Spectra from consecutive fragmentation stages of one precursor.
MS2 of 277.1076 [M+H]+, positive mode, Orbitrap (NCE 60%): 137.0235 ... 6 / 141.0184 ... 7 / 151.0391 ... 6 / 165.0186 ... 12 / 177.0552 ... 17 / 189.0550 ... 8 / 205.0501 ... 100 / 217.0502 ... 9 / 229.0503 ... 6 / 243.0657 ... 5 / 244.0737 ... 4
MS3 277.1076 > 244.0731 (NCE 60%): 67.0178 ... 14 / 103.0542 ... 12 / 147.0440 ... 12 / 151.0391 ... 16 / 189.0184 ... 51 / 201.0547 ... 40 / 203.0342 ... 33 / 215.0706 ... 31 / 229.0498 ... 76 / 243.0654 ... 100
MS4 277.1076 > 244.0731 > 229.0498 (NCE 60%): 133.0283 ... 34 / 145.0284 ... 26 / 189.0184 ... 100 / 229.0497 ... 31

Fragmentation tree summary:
C15H17O5+ -(CH5O)-> C14H12O4+ -(CH3)-> C13H9O4+
1. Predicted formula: C15H16O5
2. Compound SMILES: Cc1cc(=O)c2c(O)c3c(cc2o1)OC(C(C)(C)O)C3
3. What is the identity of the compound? Visammiol
